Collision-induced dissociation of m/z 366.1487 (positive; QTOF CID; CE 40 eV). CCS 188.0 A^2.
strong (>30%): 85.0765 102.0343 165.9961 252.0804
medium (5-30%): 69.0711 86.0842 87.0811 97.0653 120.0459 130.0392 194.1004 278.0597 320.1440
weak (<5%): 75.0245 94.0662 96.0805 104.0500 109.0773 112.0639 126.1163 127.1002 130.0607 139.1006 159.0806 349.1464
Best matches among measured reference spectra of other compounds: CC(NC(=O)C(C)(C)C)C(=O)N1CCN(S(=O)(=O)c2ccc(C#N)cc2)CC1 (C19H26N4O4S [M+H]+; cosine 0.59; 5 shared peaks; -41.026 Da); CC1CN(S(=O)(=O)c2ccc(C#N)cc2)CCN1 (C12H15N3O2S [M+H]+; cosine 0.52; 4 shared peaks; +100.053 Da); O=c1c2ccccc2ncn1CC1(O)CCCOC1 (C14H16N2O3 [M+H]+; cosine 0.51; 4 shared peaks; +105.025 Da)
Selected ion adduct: [M+H]+
Candidate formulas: C17H23N3O4S (+1.4 ppm), C15H20FN7OS (-5.4 ppm), C13H16F5N7 (+7.4 ppm), C13H25ClN5O3P (+8.4 ppm), C20H25ClFNS (+9.3 ppm); 83 CHNOPSFCl formulas within 10 ppm
Proposed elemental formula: C17H23N3O4S
SMILES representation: CCCC(C)(O)C(=O)N1CCN(S(=O)(=O)c2ccc(C#N)cc2)CC1
